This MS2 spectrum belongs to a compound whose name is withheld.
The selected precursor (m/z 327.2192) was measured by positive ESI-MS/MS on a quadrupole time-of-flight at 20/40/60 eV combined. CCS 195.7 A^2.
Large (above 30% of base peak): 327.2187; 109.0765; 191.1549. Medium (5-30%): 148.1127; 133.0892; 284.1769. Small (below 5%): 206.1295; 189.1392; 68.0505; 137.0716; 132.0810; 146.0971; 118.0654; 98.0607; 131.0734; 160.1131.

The [M+H]+ assignment implies a neutral mass of 327.2192 - 1.0073 = 326.2119 Da.
10 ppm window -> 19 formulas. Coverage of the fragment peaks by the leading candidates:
C16H27FN4O2 +0.4 ppm, 95%
C17H31N2O2P -1.2 ppm, 92%
C19H26N4O +3.9 ppm, 98%
C16H30N4OS -6.5 ppm, 95%
C12H23FN10 +8.6 ppm, 90%
C19H26N4O was retained as the molecular formula: +3.9 ppm, RDBE 9, best fragment agreement.
With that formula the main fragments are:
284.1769 C17H22N3O+, loss of C2H5N
206.1295 C11H16N3O+, loss of C8H11N
191.1549 C12H19N2+, loss of C7H8N2O
189.1392 C12H17N2+, loss of C7H10N2O
148.1127 C10H14N+, loss of C9H13N3O
133.0892 C9H11N+, loss of C10H16N3O
109.0765 C6H9N2+, loss of C13H18N2O
It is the C19H26N4O compound drawn as Cc1cccc(N2CCN(C(=O)Cc3c(C)n[nH]c3C)CC2)c1C.
